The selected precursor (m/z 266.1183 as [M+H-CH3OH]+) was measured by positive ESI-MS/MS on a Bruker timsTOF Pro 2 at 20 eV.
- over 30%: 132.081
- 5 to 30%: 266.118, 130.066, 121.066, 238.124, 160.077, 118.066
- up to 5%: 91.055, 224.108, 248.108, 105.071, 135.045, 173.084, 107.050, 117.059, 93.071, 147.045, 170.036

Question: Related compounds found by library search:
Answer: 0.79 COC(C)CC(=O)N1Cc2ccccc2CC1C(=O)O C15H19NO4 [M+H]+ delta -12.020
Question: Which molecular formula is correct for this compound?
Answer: C18H19NO3
Question: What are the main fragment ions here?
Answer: 238.124 C16H16NO+, 160.077 C10H10NO+, 132.081 C9H10N+, 130.066 C9H8N+, 121.066 C8H9O+
Question: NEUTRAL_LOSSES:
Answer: CO (carbon monoxide) to 238.124
Question: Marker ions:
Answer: 91.055 = benzyl/tropylium
Question: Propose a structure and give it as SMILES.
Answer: COCc1ccccc1OCC(=O)N1CCc2ccccc21
